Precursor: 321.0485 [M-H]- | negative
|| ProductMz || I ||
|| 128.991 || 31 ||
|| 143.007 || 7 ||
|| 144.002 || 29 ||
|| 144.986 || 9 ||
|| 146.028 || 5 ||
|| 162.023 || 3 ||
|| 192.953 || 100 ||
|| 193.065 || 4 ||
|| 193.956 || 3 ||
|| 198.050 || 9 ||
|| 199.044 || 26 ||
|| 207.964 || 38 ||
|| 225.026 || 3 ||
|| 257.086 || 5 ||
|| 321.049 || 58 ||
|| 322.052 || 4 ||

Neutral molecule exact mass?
322.0554
Possible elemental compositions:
C13H20ClO3PS (-0.5 ppm), C12H16ClFN2O3S (+1.1 ppm), C21H10N2S (-2.2 ppm), C12H19ClN2O2S2 (-5.8 ppm), C17H10N2O5 (-9.9 ppm); 99 CHNOPSFCl formulas within 10 ppm
Which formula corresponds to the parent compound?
C12H16ClFN2O3S
Which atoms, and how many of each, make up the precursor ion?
C12H15ClFN2O3S-
Which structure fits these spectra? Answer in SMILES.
NCC1(NS(=O)(=O)c2cc(F)cc(Cl)c2)CCOCC1
Known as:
N-[4-(aminomethyl)oxan-4-yl]-3-chloro-5-fluorobenzene-1-sulfonamide
Instrument:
Bruker timsTOF Pro 2
Collision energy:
40 eV
Collision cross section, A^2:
165.5
